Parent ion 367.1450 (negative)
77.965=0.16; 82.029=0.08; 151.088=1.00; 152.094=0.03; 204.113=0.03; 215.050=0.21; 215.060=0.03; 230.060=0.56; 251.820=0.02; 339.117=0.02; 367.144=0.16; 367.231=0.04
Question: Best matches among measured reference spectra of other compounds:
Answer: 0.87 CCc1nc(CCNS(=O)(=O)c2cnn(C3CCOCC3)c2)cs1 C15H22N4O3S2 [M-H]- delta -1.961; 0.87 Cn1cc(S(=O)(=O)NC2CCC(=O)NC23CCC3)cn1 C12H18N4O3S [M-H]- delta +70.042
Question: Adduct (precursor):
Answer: [M-H]-
Question: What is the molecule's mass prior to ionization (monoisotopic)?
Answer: 368.1518
Question: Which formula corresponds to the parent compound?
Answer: C16H24N4O4S
Question: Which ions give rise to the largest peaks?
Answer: 230.060 C8H12N3O3S-; 215.050 C8H11N2O3S-; 151.088 C8H11N2O-; 82.029 C4H4NO-; 77.965 NO2S-
Question: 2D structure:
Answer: O=C1CCC(NS(=O)(=O)c2cnn(C3CCOCC3)c2)C2(CCC2)N1
Question: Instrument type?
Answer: Bruker timsTOF Pro 2
Question: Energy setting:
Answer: 40 eV
Question: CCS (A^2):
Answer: 195.1
